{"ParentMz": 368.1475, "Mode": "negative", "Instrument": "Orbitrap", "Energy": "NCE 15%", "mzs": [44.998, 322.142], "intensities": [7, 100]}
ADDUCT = [M+HCOO]-
NEUTRAL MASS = 323.1495
CANDIDATE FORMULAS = C12H22FN3O6 (+0.1 ppm), C16H17N7O (-0.5 ppm), C14H26ClNO5 (-2.0 ppm), C13H23F2N3O2S (+4.3 ppm); 18 CHNOPSFCl formulas within 5 ppm
FORMULA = C16H17N7O
PRECURSOR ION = C17H18N7O3-
RDBE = 12
GROUPS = lactam, pyrazole
SMILES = c1(C2CC2)cc2c(Nc3cnn(C4CCNC4=O)c3)nccn2n1
